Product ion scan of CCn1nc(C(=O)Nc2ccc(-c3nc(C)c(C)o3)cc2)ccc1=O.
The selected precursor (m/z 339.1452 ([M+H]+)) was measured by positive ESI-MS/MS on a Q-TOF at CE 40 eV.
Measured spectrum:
(95.014 m/z, 3)
(97.041 m/z, 3) [C4H5N2O+]
(123.020 m/z, 4) [C5H3N2O2+]
(146.024 m/z, 5)
(151.051 m/z, 7) [C7H7N2O2+]
(188.095 m/z, 4) [C11H12N2O+]
(189.103 m/z, 6) [C11H13N2O+]
(190.089 m/z, 5)
(215.082 m/z, 100) [C12H11N2O2+]
(293.105 m/z, 3) [C16H13N4O2+]
(311.115 m/z, 4) [C16H15N4O3+]
(339.147 m/z, 16) [C18H19N4O3+]
